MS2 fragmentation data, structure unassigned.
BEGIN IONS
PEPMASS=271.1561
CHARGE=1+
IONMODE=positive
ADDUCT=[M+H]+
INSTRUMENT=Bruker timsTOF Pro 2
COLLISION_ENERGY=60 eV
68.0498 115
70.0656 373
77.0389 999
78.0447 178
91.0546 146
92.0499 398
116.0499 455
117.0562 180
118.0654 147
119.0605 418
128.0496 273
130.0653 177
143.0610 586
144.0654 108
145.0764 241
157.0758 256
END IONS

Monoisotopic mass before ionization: 270.1481
Which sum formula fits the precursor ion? C15H19N4O+
Assigned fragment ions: 143.0610 C9H7N2+, 119.0605 C7H7N2+, 92.0499 C6H6N+, 77.0389 C6H5+, 70.0656 C4H8N+
Calculated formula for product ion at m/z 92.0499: C6H6N+
m/z 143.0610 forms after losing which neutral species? C6H12N2O
Indicative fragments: 77.0389 = phenyl, 70.0656 = pyrrolinium (proline/pyrrolidine immonium)
Write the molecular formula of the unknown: C15H18N4O
Rings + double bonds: 9
Which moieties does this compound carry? alcohol, aniline nitrogen, benzene ring, pyrrolidine, pyrimidine
Q: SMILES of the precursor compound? Cc1nc(Nc2ccccc2)cc(N2CCC(O)C2)n1
